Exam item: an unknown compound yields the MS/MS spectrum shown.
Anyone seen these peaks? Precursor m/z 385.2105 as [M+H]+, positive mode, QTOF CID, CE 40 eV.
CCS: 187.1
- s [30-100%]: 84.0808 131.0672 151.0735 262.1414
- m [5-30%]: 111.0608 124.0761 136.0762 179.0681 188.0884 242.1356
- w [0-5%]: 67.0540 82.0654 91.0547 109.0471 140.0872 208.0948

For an [M+H]+ ion, the uncharged species has mass 385.2105 - 1.0073 = 384.2032 Da.
Elemental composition C20H27F3N2O2 (+2.0 ppm, RDBE 7), picked from 65 formulas within 10 ppm.
The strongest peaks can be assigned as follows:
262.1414 C13H19F3NO+, loss of C7H9NO
242.1356 C13H18F2NO+, loss of C7H10FNO
188.0884 C9H12F2NO+, loss of C11H16FNO
179.0681 C8H10F3O+, loss of C12H18N2O
151.0735 C7H10F3+, loss of C13H18N2O2
131.0672 C7H9F2+, loss of C13H19FN2O2
124.0761 C7H10NO+, loss of C13H18F3NO
111.0608 C7H8F+, loss of C13H20F2N2O2
84.0808 C5H10N+, loss of C15H18F3NO2; tetrahydropyridinium (piperidine type)
For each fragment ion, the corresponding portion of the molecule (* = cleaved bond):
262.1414 *C1CCN(C(=O)C2CCCCC2C(F)(F)F)CC1
179.0681 *C(=O)C1CCCCC1C(F)(F)F
151.0735 *C1CCCCC1C(F)(F)F
124.0761 *Nc1cccc(OC)c1
Top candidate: rac-N-(3-methoxyphenyl)-1-[(1R,2R)-2-(trifluoromethyl)cyclohexanecarbonyl]piperidin-4-amine, C20H27F3N2O2, SMILES COc1cccc(NC2CCN(C(=O)C3CCCCC3C(F)(F)F)CC2)c1
